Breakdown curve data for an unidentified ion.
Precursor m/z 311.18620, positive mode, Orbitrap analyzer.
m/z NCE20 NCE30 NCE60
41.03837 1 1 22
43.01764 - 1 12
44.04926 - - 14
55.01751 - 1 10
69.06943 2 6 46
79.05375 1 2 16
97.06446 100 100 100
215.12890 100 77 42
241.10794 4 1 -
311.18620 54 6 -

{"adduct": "[M+H]+", "fragments": "215.12890 C12H15N4+, 97.06446 C6H9O+, 79.05375 C6H7+, 69.06943 C5H9+, 55.01751 C3H3O+, 44.04926 C2H6N+, 43.01764 C2H3O+, 41.03837 C3H5+", "formula": "C18H22N4O", "smiles": "CC1(C)CC1C(=O)N1CC2CN(c3ccc(C#N)cn3)CC2C1"}
